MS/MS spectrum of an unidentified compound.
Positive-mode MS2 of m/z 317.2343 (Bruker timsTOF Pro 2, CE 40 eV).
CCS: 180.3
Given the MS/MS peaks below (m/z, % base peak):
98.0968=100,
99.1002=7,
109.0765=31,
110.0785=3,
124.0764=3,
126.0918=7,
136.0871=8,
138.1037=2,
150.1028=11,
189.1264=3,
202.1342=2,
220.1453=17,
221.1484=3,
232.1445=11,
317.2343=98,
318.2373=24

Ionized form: [M+H]+. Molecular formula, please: C18H28N4O. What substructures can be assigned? tertiary amine, aniline nitrogen, piperidine, pyrrolidine, pyrimidine. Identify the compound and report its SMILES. CCc1cc(N2CC3COCC3(CN3CCCCC3)C2)ncn1.
